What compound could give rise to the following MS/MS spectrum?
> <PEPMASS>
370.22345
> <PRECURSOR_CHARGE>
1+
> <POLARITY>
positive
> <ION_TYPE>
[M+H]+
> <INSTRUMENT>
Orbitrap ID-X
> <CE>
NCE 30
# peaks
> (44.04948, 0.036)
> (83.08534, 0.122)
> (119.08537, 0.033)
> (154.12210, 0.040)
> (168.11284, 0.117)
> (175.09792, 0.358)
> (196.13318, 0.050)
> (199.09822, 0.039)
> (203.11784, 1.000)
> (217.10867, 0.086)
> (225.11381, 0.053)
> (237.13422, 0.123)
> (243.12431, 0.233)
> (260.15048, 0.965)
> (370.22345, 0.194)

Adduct [M+H]+ -> M = 370.22345 - 1.0073 = 369.2162 Da
5 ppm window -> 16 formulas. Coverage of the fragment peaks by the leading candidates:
C20H27N5O2 -0.8 ppm, 100%
C11H29FN9O2P -1.1 ppm, 92%
C15H28ClN9 +1.5 ppm, 91%
C17H28FN5O3 -3.9 ppm, 68%
Preferred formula C20H27N5O2 -- -0.8 ppm, RDBE 10, strongest fragment support.
Peak-by-peak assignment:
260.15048 C13H18N5O+, loss of C7H10O
243.12431 C13H15N4O+, loss of C7H13NO
225.11381 C13H13N4+, loss of C7H15NO2
217.10867 C11H13N4O+, loss of C9H15NO
199.09822 C11H11N4+, loss of C9H17NO2
196.13318 C11H18NO2+, loss of C9H10N4
175.09792 C9H11N4+, loss of C11H17NO2
154.12210 C9H16NO+, loss of C11H12N4O
83.08534 C6H11+, loss of C14H17N5O2
With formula C20H27N5O2, the structure that explains the spectrum is CC(CC(=O)NCc1cccnc1-n1ccnc1)NC(=O)C1CCCCC1.
